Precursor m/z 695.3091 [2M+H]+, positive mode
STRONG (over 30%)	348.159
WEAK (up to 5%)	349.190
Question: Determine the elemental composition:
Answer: C17H22ClN5O
Question: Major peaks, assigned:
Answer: 348.159 C17H23ClN5O+
Question: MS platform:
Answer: Bruker timsTOF Pro 2
Question: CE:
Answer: 20 eV
Question: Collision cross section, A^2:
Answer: 268.9
